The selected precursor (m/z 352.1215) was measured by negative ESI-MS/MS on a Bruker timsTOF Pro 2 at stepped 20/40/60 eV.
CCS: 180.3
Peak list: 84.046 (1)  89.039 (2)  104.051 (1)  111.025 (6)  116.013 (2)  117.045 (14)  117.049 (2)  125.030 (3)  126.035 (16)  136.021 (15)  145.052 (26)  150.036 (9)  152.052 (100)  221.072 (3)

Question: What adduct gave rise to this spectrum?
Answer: [M-H]-
Question: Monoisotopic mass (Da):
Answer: 353.1288
Question: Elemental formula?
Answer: C18H16FN5O2
Question: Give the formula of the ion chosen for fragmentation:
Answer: C18H15FN5O2-
Question: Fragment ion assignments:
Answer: 152.052 C8H7FNO-; 145.052 C7H5N4-; 136.021 C7H3FNO-
Question: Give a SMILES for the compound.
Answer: CC(C(=O)N1CCOc2cc(F)ccc21)n1nnc(-c2ccccc2)n1
